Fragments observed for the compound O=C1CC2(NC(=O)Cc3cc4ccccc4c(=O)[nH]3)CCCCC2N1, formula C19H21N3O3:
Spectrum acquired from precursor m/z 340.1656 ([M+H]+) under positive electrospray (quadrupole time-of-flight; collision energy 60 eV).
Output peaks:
major, > 30 %: [131.0498 / 138.0920 / 158.0608]
moderate, 5–30 %: [77.0386 / 79.0541 / 91.0545 / 93.0698 / 95.0858 / 96.0810 / 103.0544 / 121.0653 / 130.0656]
Ion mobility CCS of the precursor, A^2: 175.0
